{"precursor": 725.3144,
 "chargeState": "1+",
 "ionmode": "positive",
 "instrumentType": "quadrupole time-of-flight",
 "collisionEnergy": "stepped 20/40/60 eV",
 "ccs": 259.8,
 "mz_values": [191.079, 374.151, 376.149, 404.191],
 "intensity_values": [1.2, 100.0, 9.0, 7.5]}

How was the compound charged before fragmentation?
[2M+Na]+
What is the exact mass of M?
351.1617
What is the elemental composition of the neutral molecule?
C17H25N3O3S
What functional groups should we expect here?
sulfonamide; urea; benzene ring
Structure, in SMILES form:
c1cccc2c1C(CNC(=O)NCC1CN(S(C)(=O)=O)C1)CCC2
